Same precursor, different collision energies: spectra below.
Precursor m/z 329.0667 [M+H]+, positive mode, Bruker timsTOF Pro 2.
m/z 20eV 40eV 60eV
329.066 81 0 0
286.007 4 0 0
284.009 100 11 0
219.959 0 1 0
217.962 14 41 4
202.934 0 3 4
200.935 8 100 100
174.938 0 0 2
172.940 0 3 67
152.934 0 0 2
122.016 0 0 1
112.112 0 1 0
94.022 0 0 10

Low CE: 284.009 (C12H12BrFNO+) most intense. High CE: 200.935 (C7H3BrFO+) most intense.
1. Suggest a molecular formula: C14H18BrFN2O
2. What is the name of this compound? 5-bromo-N-[2-(dimethylamino)cyclopentyl]-2-fluorobenzamide
3. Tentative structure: CN(C)C1CCCC1NC(=O)c1cc(Br)ccc1F
